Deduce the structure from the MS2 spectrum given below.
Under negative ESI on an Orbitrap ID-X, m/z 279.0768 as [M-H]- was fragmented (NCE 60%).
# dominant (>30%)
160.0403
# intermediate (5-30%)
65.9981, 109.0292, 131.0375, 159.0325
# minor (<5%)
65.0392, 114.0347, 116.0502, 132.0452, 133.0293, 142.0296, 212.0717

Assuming [M-H]-, subtracting the adduct gives 279.0768 + 1.0073 = 280.0841 Da for the neutral.
17 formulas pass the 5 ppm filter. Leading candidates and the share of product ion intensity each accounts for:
C10H13N6O2P +1.1 ppm, 99%
C16H12N2O3 -2.6 ppm, 100%
C9H9FN8O2 +3.0 ppm, 99%
C7H14FN6O3P -3.0 ppm, 100%
Rather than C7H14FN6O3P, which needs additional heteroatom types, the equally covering C16H12N2O3 is selected (-2.6 ppm, RDBE 12).
Fragment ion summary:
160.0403 C9H6NO2-, loss of C7H5NO
159.0325 C9H5NO2-, loss of C7H6NO
142.0296 C9H4NO-, loss of C7H7NO2
132.0452 C8H6NO-, loss of C8H5NO2
131.0375 C8H5NO-, loss of C8H6NO2
109.0292 C6H5O2-, loss of C10H6N2O
Correct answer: N#CC(=Cc1ccc(O)c(O)c1)C(=O)Nc1ccccc1 with formula C16H12N2O3
